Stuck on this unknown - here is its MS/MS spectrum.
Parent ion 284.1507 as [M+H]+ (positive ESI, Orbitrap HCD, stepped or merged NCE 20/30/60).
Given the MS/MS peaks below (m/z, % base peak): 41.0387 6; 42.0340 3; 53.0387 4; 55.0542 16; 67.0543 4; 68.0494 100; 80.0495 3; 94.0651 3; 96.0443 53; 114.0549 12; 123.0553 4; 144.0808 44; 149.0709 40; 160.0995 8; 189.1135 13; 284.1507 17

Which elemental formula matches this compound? C15H17N5O. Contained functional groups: aniline nitrogen, benzene ring. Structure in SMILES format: Cc1nc(Cn2cc(CN(C)c3ccccc3)nn2)co1.
